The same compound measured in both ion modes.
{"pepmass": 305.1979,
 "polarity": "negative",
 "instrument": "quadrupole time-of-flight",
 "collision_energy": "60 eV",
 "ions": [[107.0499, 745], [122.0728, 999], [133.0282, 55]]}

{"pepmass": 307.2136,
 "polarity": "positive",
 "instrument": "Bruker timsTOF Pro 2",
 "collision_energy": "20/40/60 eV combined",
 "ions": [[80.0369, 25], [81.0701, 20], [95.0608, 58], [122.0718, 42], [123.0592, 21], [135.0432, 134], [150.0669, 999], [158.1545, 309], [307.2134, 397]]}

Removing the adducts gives 306.2052 from 305.1979 as [M-H]-; 306.2063 from 307.2136 as [M+H]+.
Q: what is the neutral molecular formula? C16H26N4O2
For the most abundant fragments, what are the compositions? from the [M-H]- precursor, 122.0728 C6H8N3-, 107.0499 C7H7O-
Canonical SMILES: CCCN(CC1CCCCO1)C(=O)Nc1cnc(CC)nc1
